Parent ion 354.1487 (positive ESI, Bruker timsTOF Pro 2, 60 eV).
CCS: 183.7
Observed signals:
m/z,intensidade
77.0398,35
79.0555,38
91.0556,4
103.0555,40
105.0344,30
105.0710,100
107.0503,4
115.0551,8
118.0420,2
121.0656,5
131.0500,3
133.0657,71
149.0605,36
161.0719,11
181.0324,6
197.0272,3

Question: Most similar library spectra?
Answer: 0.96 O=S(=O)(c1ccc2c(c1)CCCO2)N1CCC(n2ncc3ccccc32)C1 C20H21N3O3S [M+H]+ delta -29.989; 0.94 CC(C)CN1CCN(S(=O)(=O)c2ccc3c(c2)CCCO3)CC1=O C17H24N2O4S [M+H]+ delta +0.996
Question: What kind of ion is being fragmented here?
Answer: [M+H]+
Question: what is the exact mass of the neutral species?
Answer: 353.1409
Question: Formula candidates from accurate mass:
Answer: C16H23N3O4S (+1.4 ppm), C11H21ClF5N5 (+2.4 ppm), C14H25FNO6P (+3.0 ppm); 65 CHNOPSFCl formulas within 10 ppm
Question: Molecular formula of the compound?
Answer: C16H23N3O4S
Question: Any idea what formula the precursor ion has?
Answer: C16H24N3O4S+
Question: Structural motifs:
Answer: sulfonamide, urea, benzene ring, pyrrolidine
Question: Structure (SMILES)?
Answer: CCNC(=O)N1CCC(NS(=O)(=O)c2ccc3c(c2)CCCO3)C1
